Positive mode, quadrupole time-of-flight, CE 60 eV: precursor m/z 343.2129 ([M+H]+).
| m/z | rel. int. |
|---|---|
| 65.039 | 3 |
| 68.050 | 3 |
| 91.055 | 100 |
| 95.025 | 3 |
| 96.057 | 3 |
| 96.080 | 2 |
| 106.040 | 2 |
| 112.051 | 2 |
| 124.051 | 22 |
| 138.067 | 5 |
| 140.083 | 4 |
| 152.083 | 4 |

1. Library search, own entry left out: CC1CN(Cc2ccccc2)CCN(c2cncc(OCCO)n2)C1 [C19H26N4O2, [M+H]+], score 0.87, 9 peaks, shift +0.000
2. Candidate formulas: C19H26N4O2 (+0.1 ppm), C10H28FN8O2P (-0.2 ppm), C13H32Cl2N6 (-2.7 ppm), C17H31N2O3P (-4.7 ppm), C9H27FN10OS (-5.2 ppm); 32 CHNOPSFCl formulas within 10 ppm
3. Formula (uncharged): C19H26N4O2
4. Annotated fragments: 138.067 C6H8N3O+; 124.051 C5H6N3O+; 91.055 C7H7+
5. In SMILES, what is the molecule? CC1CN(Cc2ccccc2)CCCN1c1cncc(OCCO)n1
